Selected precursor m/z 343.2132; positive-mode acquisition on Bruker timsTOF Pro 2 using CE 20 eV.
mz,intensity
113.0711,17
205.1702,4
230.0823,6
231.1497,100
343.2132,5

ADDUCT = [M+H]+
FORMULA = C19H26N4O2
FRAGMENTS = 231.1497 C14H19N2O+; 205.1702 C13H21N2+; 113.0711 C5H9N2O+
SMILES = Cc1nc(NC(=O)NCC2CCN(Cc3ccccc3)CC2)oc1C
